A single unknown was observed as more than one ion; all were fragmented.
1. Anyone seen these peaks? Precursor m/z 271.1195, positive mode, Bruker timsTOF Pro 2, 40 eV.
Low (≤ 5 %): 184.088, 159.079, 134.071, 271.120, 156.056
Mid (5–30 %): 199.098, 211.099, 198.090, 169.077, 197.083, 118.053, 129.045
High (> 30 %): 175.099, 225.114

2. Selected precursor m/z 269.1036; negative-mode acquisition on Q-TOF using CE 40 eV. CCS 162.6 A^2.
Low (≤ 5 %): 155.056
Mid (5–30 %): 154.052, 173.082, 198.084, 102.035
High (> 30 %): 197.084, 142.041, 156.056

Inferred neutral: 270.1122 from 271.1195 as [M+H]+, 270.1109 from 269.1036 as [M-H]-
Question: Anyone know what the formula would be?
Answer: C14H14N4O2
Question: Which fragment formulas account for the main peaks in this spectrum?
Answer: from the [M-H]- precursor, 197.084 C11H9N4-
Question: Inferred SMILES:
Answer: Cc1nc2c3ccccc3nc(CCCC(=O)O)n2n1
